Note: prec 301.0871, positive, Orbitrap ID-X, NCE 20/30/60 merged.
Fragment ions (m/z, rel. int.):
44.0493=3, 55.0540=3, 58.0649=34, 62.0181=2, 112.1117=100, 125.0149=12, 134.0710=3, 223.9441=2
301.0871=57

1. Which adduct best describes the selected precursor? [M+H]+
2. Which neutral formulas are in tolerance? C14H18Cl2N2O (+0.7 ppm), C7H11F3N6O4 (+1.5 ppm), C11H19Cl2FN2O2 (-3.1 ppm), C12H17ClN4OS (-4.5 ppm), C12H23Cl2O2P (-4.8 ppm); 29 CHNOPSFCl formulas within 5 ppm
3. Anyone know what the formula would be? C14H18Cl2N2O
4. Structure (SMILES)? O=C(CN1CCCCCC1)Nc1cc(Cl)ccc1Cl
5. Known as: 2-(azepan-1-yl)-N-(2,5-dichlorophenyl)acetamide
